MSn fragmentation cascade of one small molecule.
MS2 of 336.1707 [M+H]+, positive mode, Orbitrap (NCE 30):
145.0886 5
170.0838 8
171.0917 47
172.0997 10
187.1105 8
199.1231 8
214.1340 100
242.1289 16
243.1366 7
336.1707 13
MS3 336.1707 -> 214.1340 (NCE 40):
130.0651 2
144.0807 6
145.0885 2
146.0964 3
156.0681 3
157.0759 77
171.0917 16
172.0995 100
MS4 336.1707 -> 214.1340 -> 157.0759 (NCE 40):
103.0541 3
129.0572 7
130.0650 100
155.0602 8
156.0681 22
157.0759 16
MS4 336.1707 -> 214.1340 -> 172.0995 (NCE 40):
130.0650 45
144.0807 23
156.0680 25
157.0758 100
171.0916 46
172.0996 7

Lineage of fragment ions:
C20H22N3O2+ -(C7H6O2)-> C13H16N3+ -(C3H7N)-> C10H9N2+
C20H22N3O2+ -(C7H6O2)-> C13H16N3+ -(C2H4N)-> C11H12N2+
Which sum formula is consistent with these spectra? C20H21N3O2. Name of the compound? N'-[(1,2-dimethyl-1H-indol-3-yl)methylene]-2-phenoxypropanohydrazide. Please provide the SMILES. c1ccccc1OC(C)C(=O)NN=Cc1c(C)n(C)c2ccccc12.
